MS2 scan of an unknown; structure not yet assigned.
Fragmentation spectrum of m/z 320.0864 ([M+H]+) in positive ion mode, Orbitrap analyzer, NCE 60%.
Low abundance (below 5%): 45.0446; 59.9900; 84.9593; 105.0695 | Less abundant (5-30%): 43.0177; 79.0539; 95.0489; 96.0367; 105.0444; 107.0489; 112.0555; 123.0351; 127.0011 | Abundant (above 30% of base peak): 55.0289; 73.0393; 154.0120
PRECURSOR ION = C15H15FN3O2S+
FRAGMENTS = 154.0120 C7H5FNS+; 112.0555 C6H7FN+; 107.0489 C7H7O+; 96.0367 C6H5F+; 95.0489 C6H7O+; 73.0393 C2H5N2O+; 55.0289 C2H3N2+; 43.0177 C2H3O+
FORMULA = C15H14FN3O2S
RDBE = 10
SMILES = O(CC(=O)NNC(=S)Nc1ccc(F)cc1)c1ccccc1
